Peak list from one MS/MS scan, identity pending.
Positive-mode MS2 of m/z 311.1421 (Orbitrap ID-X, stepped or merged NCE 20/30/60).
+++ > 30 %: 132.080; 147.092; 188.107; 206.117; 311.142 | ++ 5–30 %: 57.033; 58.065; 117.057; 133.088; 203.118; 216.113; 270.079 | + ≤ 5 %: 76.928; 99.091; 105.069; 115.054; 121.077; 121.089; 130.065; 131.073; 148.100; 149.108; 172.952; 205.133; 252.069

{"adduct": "[M+H]+", "neutral_mass": "310.1351", "formula": "C15H22N2O3S", "groups": "amide; sulfonamide; benzene ring", "name": "5-METHYL-1-PROPANOYL-N-PROPYL-2,3-DIHYDRO-1H-INDOLE-6-SULFONAMIDE", "smiles": "CCCNS(=O)(=O)c1cc2c(cc1C)CCN2C(=O)CC"}
